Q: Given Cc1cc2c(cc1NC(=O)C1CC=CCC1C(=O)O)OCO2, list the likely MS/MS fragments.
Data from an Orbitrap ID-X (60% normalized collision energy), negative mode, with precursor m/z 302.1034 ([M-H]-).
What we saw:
41.9980 (9), 65.9979 (9), 68.0136 (11), 92.0499 (9), 107.0370 (8), 107.0496 (54), 120.0448 (33), 121.0527 (55), 122.0605 (56), 132.0447 (10), 133.0288 (20), 134.0240 (6), 148.0397 (100), 149.0473 (8), 150.0553 (29), 151.0392 (12), 166.0501 (6), 174.0552 (9), 212.1071 (6), 230.1176 (7)
